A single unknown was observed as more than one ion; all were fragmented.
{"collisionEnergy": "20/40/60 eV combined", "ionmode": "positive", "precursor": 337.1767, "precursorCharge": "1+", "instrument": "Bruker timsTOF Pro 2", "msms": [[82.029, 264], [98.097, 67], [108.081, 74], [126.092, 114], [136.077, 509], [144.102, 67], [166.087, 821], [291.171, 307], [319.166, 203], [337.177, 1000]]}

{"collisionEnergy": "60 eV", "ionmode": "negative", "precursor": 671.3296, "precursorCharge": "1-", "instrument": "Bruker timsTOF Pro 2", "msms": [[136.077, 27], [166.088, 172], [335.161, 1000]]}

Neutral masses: 336.1694 from 337.1767 as [M+H]+, 336.1684 from 671.3296 as [2M-H]-.
1. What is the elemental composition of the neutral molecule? C17H24N2O5
2. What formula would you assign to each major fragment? from the [2M-H]- precursor, 335.161 C17H23N2O5-, 166.088 C9H12NO2-
3. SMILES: Cc1cc(C2(C(=O)N3CCC(C(=O)O)C(C)C3)CCOCC2)on1
